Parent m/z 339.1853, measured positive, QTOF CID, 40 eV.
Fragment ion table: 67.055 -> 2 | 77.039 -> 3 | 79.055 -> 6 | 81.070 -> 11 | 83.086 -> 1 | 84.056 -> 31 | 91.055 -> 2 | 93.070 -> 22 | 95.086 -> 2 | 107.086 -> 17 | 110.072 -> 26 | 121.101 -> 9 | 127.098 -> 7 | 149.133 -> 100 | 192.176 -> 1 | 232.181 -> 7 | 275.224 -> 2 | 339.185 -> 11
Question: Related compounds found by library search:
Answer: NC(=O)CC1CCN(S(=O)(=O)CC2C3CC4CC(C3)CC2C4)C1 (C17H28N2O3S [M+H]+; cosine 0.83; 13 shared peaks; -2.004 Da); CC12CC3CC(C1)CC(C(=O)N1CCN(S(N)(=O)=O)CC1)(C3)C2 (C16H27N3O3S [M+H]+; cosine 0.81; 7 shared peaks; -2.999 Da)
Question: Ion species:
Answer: [M+H]+
Question: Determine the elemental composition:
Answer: C16H26N4O2S
Question: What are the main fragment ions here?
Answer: 149.133 C11H17+; 110.072 C5H8N3+; 107.086 C8H11+; 93.070 C7H9+; 84.056 C3H6N3+
Question: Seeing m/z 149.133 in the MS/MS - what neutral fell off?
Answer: C5H10N4O2S
Question: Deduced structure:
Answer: CC(NS(=O)(=O)CC12CC3CC(CC(C3)C1)C2)c1nncn1C
